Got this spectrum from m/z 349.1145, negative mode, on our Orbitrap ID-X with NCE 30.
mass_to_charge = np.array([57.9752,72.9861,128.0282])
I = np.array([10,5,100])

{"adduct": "[M-H]-", "formula": "C16H19FN4O2S", "fragments": "128.0282 C4H6N3S-", "smiles": "n1nc(CC)sc1NC(=O)NC1(c2ccc(F)cc2)CCOCC1"}
